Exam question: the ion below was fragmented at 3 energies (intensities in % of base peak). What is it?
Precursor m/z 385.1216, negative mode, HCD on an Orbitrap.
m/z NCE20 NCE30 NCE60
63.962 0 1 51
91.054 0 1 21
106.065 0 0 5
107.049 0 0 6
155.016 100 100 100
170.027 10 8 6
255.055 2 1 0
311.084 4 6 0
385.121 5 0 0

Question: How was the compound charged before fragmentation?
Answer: [M-H]-
Question: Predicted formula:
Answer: C20H22N2O4S
Question: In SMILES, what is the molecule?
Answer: O=C(OCC)C(Cc1c[nH]c2ccccc12)NS(=O)(=O)c1ccc(C)cc1
